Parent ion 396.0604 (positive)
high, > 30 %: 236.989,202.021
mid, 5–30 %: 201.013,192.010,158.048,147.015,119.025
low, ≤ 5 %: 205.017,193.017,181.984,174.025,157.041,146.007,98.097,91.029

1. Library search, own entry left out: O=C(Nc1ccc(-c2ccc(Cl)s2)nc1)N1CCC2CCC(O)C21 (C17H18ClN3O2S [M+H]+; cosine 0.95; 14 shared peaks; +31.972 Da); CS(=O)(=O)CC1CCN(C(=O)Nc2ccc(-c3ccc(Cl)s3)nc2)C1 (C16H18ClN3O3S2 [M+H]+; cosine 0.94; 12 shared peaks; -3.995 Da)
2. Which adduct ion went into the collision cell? [M+H]+
3. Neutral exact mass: 395.0529
4. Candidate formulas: C17H18ClN3O2S2 (+0.6 ppm), C16H17Cl2F2NO4 (+7.2 ppm), C11H17N5O7S2 (-9.7 ppm); 200 CHNOPSFCl formulas within 10 ppm
5. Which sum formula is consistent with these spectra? C17H18ClN3O2S2
6. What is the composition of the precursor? C17H19ClN3O2S2+
7. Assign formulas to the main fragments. 236.989 C10H6ClN2OS+, 119.025 C6H3N2O+
8. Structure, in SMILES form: O=C(Nc1ccc(-c2ccc(Cl)s2)nc1)N1CCC2CCC(C1)S2=O
9. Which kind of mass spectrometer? Bruker timsTOF Pro 2
10. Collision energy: 60 eV
11. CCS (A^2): 199.2
